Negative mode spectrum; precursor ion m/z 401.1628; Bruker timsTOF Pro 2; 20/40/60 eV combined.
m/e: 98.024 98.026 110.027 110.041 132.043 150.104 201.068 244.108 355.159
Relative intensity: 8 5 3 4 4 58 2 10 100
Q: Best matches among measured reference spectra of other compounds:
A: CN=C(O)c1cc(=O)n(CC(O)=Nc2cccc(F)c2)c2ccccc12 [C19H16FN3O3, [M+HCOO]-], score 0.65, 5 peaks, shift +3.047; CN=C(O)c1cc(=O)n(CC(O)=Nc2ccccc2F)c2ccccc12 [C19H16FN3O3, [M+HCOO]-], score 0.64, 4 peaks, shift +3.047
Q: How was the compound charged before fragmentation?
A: [M+HCOO]-
Q: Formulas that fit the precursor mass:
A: C19H21FN4O2 (-0.7 ppm), C20H25N2O2P (-2.2 ppm), C22H20N4O (+2.5 ppm), C14H21F5N4O (+2.9 ppm), C21H24O5 (+6.2 ppm); 58 CHNOPSFCl formulas within 10 ppm
Q: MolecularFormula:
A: C19H21FN4O2
Q: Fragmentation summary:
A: 355.159 C19H20FN4O2-; 244.108 C13H14N3O2-; 150.104 C8H12N3-
Q: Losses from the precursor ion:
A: CH2O2 (formic acid from the adduct) to 355.159
Q: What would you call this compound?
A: 1-(2-fluorophenyl)-4-[4-(1H-pyrazol-5-yl)piperidine-1-carbonyl]pyrrolidin-2-one
Q: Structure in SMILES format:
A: c1(N2CC(C(=O)N3CCC(c4ccn[nH]4)CC3)CC2=O)ccccc1F
